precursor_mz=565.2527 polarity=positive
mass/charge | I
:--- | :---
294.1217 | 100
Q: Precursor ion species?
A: [2M+Na]+
Q: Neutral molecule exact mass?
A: 271.1321
Q: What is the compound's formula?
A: C15H17N3O2
Q: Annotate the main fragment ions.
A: 294.1217 C15H17N3NaO2+
Q: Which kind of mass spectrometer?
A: Bruker timsTOF Pro 2
Q: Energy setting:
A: 20/40/60 eV combined
Q: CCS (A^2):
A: 229.5
